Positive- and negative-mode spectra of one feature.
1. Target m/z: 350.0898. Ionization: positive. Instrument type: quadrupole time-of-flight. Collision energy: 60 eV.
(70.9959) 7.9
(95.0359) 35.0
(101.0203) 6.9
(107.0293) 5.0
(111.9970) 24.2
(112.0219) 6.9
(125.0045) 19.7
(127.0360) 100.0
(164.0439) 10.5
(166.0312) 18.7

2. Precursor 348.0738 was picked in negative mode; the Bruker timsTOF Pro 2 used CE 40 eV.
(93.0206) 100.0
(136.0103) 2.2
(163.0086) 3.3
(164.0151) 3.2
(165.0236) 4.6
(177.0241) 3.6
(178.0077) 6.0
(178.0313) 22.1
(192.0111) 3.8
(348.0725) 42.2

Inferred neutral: 349.0825 from 350.0898 as [M+H]+, 349.0811 from 348.0738 as [M-H]-
From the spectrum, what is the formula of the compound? C15H13F2N5OS. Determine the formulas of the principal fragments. from the [M-H]- precursor, 192.0111 C7H4N4OS-; 178.0077 C7H4N3OS-; 177.0241 C7H5N4S-; 165.0236 C6H5N4S-; 163.0086 C6H3N4S-. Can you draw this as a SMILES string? Cc1nc(-c2nnc[nH]2)sc1C(=O)N(C)Cc1ccc(F)c(F)c1. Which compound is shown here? N-[(3,4-difluorophenyl)methyl]-N,4-dimethyl-2-(4H-1,2,4-triazol-3-yl)-1,3-thiazole-5-carboxamide.
